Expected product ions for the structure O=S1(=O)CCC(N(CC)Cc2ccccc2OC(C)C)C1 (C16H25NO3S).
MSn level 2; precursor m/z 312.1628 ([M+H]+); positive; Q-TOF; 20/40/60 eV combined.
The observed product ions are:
m/z,интенсивность,отнесение
107.0502,100,C7H7O+
149.0973,60,C10H13O+
77.0397,14,C6H5+
79.0555,9,C6H7+
91.0552,3,C7H7+
